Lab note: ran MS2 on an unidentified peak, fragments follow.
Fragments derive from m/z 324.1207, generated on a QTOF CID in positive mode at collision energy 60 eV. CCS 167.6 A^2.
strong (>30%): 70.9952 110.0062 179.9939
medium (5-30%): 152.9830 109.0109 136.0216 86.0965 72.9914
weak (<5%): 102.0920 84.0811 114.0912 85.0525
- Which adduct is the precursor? [M+H]+
- Top-ranked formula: C15H21N3OS2
- Anyone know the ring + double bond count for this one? 7
- Functional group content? secondary amine, tertiary amine, morpholine, thiophene, thiazole
- Give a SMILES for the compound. CCN1CCOC(CNCc2csc(-c3cccs3)n2)C1
- Name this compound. [(4-ethylmorpholin-2-yl)methyl]({[2-(thiophen-2-yl)-1,3-thiazol-4-yl]methyl})amine
